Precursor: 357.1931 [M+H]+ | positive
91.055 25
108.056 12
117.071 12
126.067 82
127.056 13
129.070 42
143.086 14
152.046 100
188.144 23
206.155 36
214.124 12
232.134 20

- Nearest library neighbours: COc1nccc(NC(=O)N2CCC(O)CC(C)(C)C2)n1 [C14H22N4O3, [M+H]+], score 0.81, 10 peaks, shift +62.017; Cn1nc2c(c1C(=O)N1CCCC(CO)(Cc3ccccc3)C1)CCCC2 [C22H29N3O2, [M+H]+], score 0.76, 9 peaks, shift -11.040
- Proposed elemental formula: C19H24N4O3
- Product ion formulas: 206.155 C13H20NO+, 152.046 C6H6N3O2+, 129.070 C10H9+, 126.067 C5H8N3O+, 91.055 C7H7+
- Substructure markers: 91.055 = benzyl/tropylium
- Substructures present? alcohol; methoxy; urea; benzene ring; piperidine; pyrimidine
- Identify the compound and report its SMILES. C(=O)(Nc1ccnc(OC)n1)N1CCCC(CO)(Cc2ccccc2)C1
- Library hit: 3-benzyl-3-(hydroxymethyl)-N-(2-methoxypyrimidin-4-yl)piperidine-1-carboxamide
- Which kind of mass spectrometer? Bruker timsTOF Pro 2
- Which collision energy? 40 eV
- CCS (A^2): 182.8
